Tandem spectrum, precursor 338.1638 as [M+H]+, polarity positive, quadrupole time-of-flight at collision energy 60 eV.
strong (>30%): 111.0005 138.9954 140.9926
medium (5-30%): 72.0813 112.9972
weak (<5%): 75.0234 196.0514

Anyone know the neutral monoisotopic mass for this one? 337.1557
What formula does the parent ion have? C17H25ClN3O2+
For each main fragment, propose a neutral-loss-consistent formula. 138.9954 C7H4ClO+, 111.0005 C6H4Cl+, 72.0813 C4H10N+
Identify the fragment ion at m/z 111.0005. C6H4Cl+
Q: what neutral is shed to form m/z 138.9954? C10H21N3O
What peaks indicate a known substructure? 72.0813 = valine immonium
What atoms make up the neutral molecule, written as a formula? C17H24ClN3O2
Rings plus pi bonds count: 7
Which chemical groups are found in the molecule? amide, primary amine, benzene ring, aryl chloride
Can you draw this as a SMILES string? C1CN(C(=O)c2ccccc2Cl)CCN(C(=O)C(N)C(C)C)C1
